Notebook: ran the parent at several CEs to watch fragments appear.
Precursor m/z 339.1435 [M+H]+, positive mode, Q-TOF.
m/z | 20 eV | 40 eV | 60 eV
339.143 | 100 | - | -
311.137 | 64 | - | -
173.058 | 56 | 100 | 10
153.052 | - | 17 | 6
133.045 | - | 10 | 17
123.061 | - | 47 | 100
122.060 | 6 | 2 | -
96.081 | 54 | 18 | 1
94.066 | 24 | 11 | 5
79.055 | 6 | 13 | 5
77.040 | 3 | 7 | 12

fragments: 173.058 C9H8F3+; 133.045 C9H6F+
formula: C16H17F3N4O
smiles: Cc1cccc(C(NC(=O)C2CCc3[nH]nnc3C2)C(F)(F)F)c1
